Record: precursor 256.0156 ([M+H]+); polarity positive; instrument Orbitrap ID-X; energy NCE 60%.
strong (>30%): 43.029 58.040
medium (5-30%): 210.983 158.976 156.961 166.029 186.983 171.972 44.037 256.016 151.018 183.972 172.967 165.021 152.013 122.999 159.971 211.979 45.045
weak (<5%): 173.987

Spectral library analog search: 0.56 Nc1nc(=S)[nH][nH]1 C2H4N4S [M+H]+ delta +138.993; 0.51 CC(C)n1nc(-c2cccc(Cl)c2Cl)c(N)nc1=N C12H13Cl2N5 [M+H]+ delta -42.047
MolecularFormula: C9H7Cl2N5
What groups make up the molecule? benzene ring; aryl chloride
Give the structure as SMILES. Nc1nnc(-c2cccc(Cl)c2Cl)c(N)n1
Which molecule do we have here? lamotrigine
